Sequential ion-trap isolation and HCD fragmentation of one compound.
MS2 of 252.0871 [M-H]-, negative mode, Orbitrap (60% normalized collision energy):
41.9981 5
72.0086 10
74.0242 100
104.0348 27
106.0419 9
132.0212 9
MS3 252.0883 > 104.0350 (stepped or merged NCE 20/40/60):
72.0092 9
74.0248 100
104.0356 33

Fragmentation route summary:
C12H14NO5- -(C9H8O2)-> C3H6NO3-
Proposed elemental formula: C12H15NO5. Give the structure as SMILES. COc1ccc(CC(=O)NC(CO)C(=O)O)cc1.
